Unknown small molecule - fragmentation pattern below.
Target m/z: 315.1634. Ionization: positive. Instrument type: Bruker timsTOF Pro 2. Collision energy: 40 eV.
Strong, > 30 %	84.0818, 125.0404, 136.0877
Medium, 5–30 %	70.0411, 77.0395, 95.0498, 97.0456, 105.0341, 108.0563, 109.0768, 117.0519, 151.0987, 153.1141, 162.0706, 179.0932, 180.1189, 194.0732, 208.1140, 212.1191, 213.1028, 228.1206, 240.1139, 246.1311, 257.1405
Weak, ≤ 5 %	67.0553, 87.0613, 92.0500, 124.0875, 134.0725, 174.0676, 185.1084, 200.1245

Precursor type [M+H]+; M(neutral) = 315.1634 - 1.0073 = 314.1561 Da.
Mass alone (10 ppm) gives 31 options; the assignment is C14H20F2N4O2, error +2.2 ppm, RDBE 6.
Fragment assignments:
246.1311 C12H18F2NO2+, loss of C2H3N3
208.1140 C9H16F2NO2+, loss of C5H5N3
179.0932 C8H11N4O+, loss of C6H10F2O
84.0818 C5H10N+, loss of C9H11F2N3O2; tetrahydropyridinium (piperidine type)
70.0411 C2H4N3+, loss of C12H17F2NO2
Suggested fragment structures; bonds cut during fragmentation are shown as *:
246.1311 *C1CCCCN1C(=O)C(F)(F)C1(O)CCCC1
208.1140 *CCN(*)C(=O)C(F)(F)C1(O)CCCC1
179.0932 *C(=O)N1CCCCC1c1nc[nH]n1
84.0818 *C1CCCCN1*
Thus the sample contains 2,2-difluoro-2-(1-hydroxycyclopentyl)-1-[2-(1H-1,2,4-triazol-3-yl)piperidin-1-yl]ethan-1-one (C14H20F2N4O2), drawn as O=C(N1CCCCC1c1nc[nH]n1)C(F)(F)C1(O)CCCC1.
